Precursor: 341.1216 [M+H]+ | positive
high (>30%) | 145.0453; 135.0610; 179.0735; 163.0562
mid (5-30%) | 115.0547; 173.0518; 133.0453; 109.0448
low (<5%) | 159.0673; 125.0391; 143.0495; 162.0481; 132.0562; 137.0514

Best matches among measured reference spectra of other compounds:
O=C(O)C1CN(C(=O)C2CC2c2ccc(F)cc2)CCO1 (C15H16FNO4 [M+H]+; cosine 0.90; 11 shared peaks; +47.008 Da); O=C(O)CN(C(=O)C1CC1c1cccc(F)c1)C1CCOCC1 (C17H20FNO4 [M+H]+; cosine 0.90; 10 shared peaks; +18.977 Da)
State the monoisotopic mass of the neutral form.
340.1136
Formulas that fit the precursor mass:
C18H14F2N4O (+2.2 ppm), C17H19ClF2N2O (-3.2 ppm), C10H21ClF4N4S (+9.3 ppm), C12H18F6O4 (+10.0 ppm); 77 CHNOPSFCl formulas within 10 ppm
Formula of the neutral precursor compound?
C18H14F2N4O
Best-matching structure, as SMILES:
c1cc(F)c(-c2nc[nH]n2)c(NC(=O)C2CC2c2ccc(F)cc2)c1
Instrument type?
Bruker timsTOF Pro 2
CE:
40 eV
Collision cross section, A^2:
181.8
